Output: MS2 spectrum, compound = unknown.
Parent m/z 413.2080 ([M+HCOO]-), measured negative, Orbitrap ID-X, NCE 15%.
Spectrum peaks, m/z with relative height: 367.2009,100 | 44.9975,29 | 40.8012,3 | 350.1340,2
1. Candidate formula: C22H28N2O3
2. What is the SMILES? N(Cc1ccc(C)cc1)C(=O)C(CC(C)C)NC(=O)c1ccc(OC)cc1
